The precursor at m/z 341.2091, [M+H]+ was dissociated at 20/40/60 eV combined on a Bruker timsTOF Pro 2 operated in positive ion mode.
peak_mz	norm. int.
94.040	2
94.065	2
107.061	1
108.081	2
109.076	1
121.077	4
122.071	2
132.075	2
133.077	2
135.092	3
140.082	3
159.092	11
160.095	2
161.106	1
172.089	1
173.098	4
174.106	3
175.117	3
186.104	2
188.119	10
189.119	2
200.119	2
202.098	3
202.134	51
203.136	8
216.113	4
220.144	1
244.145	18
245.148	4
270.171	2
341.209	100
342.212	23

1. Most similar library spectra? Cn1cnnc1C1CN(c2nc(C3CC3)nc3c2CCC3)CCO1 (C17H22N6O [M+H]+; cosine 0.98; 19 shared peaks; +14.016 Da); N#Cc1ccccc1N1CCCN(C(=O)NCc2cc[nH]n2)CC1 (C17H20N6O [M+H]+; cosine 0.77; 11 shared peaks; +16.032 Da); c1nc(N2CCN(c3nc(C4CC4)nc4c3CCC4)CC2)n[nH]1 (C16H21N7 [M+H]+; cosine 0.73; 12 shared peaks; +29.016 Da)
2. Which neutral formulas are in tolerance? C18H24N6O (+2.0 ppm), C22H28O3 (-5.9 ppm), C15H30F2N2O2S (+6.5 ppm); 34 CHNOPSFCl formulas within 10 ppm
3. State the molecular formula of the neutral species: C18H24N6O
4. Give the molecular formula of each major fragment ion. 244.145 C14H18N3O+, 202.134 C12H16N3+, 159.092 C10H11N2+
5. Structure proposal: n1c(C2CC2)nc2c(c1N1CCOC(c3nncn3CC)C1)CCC2
